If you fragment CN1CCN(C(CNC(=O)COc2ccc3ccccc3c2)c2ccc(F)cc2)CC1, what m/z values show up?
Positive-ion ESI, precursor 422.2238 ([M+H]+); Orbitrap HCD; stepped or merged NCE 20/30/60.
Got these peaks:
strong (>30%): 101.107 [C5H13N2+] 129.070 [C10H9+] 138.071 [C8H9FN+] 150.071 [C9H9FN+] 157.065 [C11H9O+] 322.124 [C20H17FNO2+] 422.223 [C25H29FN3O2+]
medium (5-30%): 58.065 [C3H8N+] 103.054 [C8H7+] 123.060 [C8H8F+] 135.048 [C8H6FN+] 135.060 [C9H8F+] 145.065 [C10H9O+] 155.060 185.060 [C12H9O2+]
weak (<5%): 109.045 [C7H6F+]
